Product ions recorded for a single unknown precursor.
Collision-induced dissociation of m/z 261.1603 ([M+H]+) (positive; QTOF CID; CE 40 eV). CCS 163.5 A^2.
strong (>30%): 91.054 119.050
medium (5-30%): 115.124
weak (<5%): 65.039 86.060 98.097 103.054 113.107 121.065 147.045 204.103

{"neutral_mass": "260.1525", "precursor_ion": "C15H21N2O2+", "fragments": "119.050 C8H7O+, 115.124 C6H15N2+, 103.054 C8H7+, 98.097 C6H12N+, 91.054 C7H7+", "diagnostic_ions": "91.054 = benzyl/tropylium", "formula": "C15H20N2O2", "rdbe": "7", "groups": "amide, secondary amine, benzene ring, piperazine", "smiles": "CC1CN(C(=O)C2Cc3ccccc3O2)CC(C)N1"}
